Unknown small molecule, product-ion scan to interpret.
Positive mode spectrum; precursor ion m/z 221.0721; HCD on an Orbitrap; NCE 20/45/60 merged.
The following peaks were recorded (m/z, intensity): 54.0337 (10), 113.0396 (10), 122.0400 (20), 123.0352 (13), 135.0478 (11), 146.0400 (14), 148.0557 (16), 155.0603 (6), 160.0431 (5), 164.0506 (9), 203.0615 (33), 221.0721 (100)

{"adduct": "[M+H]+", "formula": "C11H9FN2O2", "smiles": "Cc1cn(-c2ccc(F)cc2)nc1C(=O)O"}
